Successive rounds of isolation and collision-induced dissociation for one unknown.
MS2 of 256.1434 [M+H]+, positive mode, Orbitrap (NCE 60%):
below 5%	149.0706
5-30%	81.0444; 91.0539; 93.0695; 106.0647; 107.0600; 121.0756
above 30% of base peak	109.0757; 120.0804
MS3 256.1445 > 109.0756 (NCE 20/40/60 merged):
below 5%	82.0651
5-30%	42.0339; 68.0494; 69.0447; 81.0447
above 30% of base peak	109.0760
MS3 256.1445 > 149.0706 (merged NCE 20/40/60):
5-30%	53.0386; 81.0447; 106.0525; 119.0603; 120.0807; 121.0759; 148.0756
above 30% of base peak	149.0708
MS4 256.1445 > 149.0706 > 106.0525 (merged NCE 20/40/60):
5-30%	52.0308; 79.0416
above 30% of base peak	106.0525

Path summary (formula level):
C15H18N3O+ -(C9H9NO)-> C6H9N2+
C15H18N3O+ -(C7H9N)-> C8H9N2O+ -(C2H3O)-> C6H6N2+
Neutral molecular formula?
C15H17N3O
Which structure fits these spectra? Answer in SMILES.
Cc1ccccc1NC(=O)Cn1ccnc1C1CC1
